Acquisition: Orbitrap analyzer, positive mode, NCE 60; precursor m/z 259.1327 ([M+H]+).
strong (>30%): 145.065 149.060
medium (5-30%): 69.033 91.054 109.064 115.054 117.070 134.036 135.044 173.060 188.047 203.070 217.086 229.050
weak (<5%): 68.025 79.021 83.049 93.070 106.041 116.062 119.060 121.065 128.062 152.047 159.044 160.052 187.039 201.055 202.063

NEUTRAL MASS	258.1256
PRECURSOR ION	C16H19O3+
FRAGMENTS	217.086 C13H13O3+; 188.047 C11H8O3+; 173.060 C11H9O2+; 159.044 C10H7O2+; 149.060 C9H9O2+; 145.065 C10H9O+; 117.070 C9H9+; 115.054 C9H7+
FORMULA	C16H18O3
RDBE	8
CLASS	1-benzopyrans
GROUPS	methoxy, benzene ring
SMILES	C=CC(C)(C)c1c(OC)oc2cccc(C)c2c1=O
